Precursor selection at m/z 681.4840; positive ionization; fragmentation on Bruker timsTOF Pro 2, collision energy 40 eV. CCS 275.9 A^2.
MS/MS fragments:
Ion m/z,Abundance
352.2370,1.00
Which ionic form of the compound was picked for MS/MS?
[2M+Na]+
Molecular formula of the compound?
C20H31N3O
Elemental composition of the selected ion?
C40H62N6NaO2+
